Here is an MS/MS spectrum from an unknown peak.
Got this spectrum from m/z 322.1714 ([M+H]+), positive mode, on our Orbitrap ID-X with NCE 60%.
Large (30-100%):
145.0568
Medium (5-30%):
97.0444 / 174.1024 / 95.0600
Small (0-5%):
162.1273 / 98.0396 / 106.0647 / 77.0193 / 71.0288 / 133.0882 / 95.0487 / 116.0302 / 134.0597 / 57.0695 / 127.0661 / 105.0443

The [M+H]+ assignment implies a neutral mass of 322.1714 - 1.0073 = 321.1641 Da.
There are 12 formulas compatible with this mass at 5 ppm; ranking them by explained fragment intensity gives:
C17H21F2N3O -3.6 ppm, 100%
C10H18F3N9 +1.2 ppm, 93%
C20H20FN3 0.0 ppm, 29%
C12H24FN5O2S +2.0 ppm, 26%
C13H28N3O2PS +0.4 ppm, 14%
The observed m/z 134.0597 matches C8H8NO+, which is contained in C17H21F2N3O and absent from C10H18F3N9.
Since C17H21F2N3O explains more fragment intensity than any rival, it was chosen (-3.6 ppm, RDBE 8).
Main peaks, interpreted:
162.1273 C11H16N+, loss of C6H6F2N2O
145.0568 C6H7F2N2+, loss of C11H15NO
133.0882 C9H11N+, loss of C8H11F2N2O
106.0647 C7H8N+, loss of C10H14F2N2O
98.0396 C5H5FN+, loss of C12H17FN2O
95.0600 C5H7N2+, loss of C12H15F2NO
Substructure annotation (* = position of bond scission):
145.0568 *Cn1nc(C(F)F)cc1C
95.0600 *Cn1nc(*)cc1C
In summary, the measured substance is CCC(C)c1ccc(NC(=O)Cn2nc(C(F)F)cc2C)cc1, of composition C17H21F2N3O.
